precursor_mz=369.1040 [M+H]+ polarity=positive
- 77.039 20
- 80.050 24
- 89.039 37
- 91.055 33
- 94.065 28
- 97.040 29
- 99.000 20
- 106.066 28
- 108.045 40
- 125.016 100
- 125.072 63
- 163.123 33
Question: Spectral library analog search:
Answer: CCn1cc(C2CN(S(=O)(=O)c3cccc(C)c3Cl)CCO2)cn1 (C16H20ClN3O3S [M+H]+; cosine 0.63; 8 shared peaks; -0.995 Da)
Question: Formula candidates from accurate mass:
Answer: C12H24ClF3N2OS2 (-0.9 ppm), C17H21ClN2O3S (+1.6 ppm), C16H18FN2O5P (+8.1 ppm); 143 CHNOPSFCl formulas within 10 ppm
Question: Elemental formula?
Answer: C17H21ClN2O3S
Question: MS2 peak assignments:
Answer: 125.072 C6H9N2O+, 125.016 C7H6Cl+, 108.045 C6H6NO+
Question: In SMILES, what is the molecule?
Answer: Cc1ccc(Cl)cc1S(=O)(=O)Nc1onc(C2CCCCC2)c1C
Question: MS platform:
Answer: Bruker timsTOF Pro 2
Question: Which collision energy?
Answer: 60 eV
Question: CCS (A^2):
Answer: 189.6
